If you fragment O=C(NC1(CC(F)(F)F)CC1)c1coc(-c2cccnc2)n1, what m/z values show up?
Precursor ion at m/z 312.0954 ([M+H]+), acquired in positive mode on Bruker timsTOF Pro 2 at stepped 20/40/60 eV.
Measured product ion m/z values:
productMz: [312.0962, 79.0419, 135.0556, 292.0891, 105.0451, 117.0452, 78.0339, 173.0348, 106.0289, 160.0515, 172.0511, 163.0506, 107.0607, 146.0475, 108.0444, 134.0470]
RelativeIntensity: [100, 35, 15, 9, 7, 6, 5, 5, 5, 5, 4, 4, 4, 3, 3, 3]
ann: ["C14H13F3N3O2+", "C5H5N+", "C7H7N2O+", "C14H12F2N3O2+", "C6H5N2+", "C7H5N2+", "C5H4N+", "C9H5N2O2+", null, null, "C9H6N3O+", "C8H7N2O2+", "C6H7N2+", "C8H6N2O+", null, "C7H6N2O+"]
CCS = 178.2
